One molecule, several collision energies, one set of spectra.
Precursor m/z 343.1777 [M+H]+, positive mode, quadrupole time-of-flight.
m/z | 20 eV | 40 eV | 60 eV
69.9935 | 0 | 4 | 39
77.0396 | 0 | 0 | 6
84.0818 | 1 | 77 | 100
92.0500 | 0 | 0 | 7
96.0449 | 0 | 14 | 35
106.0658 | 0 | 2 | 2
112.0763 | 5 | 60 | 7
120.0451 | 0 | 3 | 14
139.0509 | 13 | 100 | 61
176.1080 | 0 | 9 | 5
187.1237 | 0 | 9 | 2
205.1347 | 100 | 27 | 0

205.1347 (C12H17N2O+) is most intense at low collision energy but is overtaken by 84.0818 (C5H10N+) at high collision energy.
FORMULA	C18H22N4O3
SMILES	c1(NC(=O)C2CCCN(C(=O)Nc3nc(C)c(C)o3)C2)ccccc1
